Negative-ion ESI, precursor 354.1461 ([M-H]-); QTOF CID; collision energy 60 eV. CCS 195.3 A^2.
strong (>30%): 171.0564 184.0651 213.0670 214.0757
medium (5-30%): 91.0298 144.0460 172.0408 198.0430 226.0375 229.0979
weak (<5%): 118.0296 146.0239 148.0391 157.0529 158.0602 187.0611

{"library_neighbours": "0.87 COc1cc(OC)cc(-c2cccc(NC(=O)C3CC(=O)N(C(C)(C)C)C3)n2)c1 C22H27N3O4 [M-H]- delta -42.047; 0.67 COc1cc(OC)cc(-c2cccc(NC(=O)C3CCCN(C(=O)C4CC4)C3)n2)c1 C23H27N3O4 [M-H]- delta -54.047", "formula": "C19H21N3O4", "smiles": "COc1cc(OC)cc(-c2cccc(NC(=O)C3CCNC(=O)C3)n2)c1", "name": "N-[6-(3,5-dimethoxyphenyl)pyridin-2-yl]-2-oxopiperidine-4-carboxamide"}
